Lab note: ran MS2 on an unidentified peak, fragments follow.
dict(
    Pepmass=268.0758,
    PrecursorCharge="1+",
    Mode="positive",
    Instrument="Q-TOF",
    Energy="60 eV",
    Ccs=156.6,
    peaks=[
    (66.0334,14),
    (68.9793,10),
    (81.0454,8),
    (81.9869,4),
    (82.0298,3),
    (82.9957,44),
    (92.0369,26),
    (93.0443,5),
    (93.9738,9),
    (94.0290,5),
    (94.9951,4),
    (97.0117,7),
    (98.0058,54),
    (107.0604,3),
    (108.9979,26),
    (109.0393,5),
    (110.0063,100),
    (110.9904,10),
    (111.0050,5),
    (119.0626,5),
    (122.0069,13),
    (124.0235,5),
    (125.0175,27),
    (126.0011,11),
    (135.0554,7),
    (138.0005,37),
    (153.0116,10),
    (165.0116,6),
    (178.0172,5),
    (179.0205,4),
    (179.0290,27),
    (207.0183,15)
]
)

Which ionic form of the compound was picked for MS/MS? [M+H]+. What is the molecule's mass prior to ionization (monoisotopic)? 267.0678. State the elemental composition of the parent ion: C11H14N3O3S+. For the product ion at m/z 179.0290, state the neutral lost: C3H7NO2. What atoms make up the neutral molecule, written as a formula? C11H13N3O3S. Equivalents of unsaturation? 7. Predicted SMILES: CCONC(=O)c1sc2ncn(C)c(=O)c2c1C.
